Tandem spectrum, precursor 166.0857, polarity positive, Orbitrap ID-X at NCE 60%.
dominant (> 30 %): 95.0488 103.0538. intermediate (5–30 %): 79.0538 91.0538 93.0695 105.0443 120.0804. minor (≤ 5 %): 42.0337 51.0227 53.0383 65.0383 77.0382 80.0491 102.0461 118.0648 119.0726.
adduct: [M+H]+
neutral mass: 165.0790
formula: C9H11NO2
diagnostic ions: 120.0804 = phenylalanine immonium, 91.0538 = benzyl/tropylium, 77.0382 = phenyl
groups: carboxylic acid, primary amine, benzene ring
smiles: NC(Cc1ccccc1)C(=O)O
name: L-phenylalanine
reported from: Caenorhabditis elegans, Escherichia coli, Atractylodes lancea, among others
